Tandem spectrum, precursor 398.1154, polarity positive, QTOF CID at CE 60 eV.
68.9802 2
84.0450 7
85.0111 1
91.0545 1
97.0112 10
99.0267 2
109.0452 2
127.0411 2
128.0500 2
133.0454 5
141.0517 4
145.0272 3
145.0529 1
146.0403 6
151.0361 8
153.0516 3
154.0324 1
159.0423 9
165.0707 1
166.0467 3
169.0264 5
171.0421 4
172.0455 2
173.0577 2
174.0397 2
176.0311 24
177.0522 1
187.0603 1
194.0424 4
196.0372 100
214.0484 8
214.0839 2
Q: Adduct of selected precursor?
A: [M+H]+
Q: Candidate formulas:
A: C18H18F3N3O2S (+2.4 ppm), C10H14F3N9O5 (+2.8 ppm), C18H15F4N3O3 (+8.0 ppm), C10H26Cl2N5O5P (+8.2 ppm); 169 CHNOPSFCl formulas within 10 ppm
Q: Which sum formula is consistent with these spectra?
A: C18H18F3N3O2S
Q: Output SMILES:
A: CC1COC(c2cccc(C(F)(F)F)c2)CN1C(=O)c1snnc1C1CC1
Q: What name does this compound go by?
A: 4-(4-cyclopropyl-1,2,3-thiadiazole-5-carbonyl)-5-methyl-2-[3-(trifluoromethyl)phenyl]morpholine
